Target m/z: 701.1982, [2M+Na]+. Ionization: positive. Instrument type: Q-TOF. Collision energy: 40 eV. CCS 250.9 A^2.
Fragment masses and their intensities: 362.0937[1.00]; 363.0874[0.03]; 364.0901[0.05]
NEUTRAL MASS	339.1041
FORMULA	C18H17N3O2S
PRECURSOR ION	C36H34N6NaO4S2+
